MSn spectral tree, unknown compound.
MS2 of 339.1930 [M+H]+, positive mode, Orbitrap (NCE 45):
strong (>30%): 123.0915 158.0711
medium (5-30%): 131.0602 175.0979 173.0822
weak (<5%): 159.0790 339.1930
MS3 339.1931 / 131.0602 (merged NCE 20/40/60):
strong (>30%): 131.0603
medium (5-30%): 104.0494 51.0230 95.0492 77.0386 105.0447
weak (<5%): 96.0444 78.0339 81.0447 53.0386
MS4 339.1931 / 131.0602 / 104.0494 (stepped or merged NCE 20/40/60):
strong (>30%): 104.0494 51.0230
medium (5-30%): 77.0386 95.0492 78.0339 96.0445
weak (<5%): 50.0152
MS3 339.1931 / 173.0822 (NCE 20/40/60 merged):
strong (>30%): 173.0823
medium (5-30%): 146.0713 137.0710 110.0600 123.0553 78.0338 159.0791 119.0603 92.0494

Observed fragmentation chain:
C18H23N6O+, minus C10H16N4O gives C8H7N2+, minus CHN gives C7H6N+
C18H23N6O+, minus C9H14N2O gives C9H9N4+
Top-ranked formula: C18H22N6O
Inferred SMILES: Cc1nn(C)c(C)c1CCC(=O)NCc1ccc(-n2ccnc2)nc1
